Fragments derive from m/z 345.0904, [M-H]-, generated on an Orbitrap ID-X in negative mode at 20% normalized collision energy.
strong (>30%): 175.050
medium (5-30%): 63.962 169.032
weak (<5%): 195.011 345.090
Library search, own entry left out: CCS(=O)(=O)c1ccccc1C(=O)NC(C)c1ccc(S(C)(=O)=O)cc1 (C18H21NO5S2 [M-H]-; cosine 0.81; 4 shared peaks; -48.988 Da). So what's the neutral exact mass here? 346.0987. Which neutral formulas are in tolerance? C19H19ClO4 (+1.4 ppm), C17H18N2O4S (-3.0 ppm), C17H15F5O2 (-4.5 ppm); 46 CHNOPSFCl formulas within 5 ppm. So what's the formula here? C17H18N2O4S. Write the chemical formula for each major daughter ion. 195.011 C9H7O3S-, 175.050 C9H7N2O2-, 169.032 C8H9O2S-, 63.962 O2S-. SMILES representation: CC(=O)Nc1cccc(NC(=O)CS(=O)(=O)Cc2ccccc2)c1.
